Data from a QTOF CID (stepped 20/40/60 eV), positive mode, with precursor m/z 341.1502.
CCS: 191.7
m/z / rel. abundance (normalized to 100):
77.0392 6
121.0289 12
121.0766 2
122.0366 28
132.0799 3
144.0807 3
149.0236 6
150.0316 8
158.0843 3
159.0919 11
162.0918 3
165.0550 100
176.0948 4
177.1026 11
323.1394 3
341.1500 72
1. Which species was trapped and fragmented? [M+H]+
2. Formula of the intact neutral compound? C19H20N2O4
3. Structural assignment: COc1cccc(C(=O)Nc2ccc3c(c2)CCCC(=O)N3)c1OC
